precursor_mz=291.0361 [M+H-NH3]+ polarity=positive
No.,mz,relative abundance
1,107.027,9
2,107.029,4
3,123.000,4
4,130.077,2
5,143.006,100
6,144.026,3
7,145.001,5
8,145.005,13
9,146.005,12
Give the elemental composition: C11H15ClFN3O2S. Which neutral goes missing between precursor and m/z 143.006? C4H8N2O2S. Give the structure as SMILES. NS(=O)(=O)N1CCN(Cc2ccc(Cl)c(F)c2)CC1. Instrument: Bruker timsTOF Pro 2. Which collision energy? 40 eV. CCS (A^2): 156.6.
